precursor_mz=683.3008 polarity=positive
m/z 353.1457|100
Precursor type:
[2M+Na]+
Formula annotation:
C16H21F3N2O2
Instrument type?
Bruker timsTOF Pro 2
CE:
20 eV
Collision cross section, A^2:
252.8
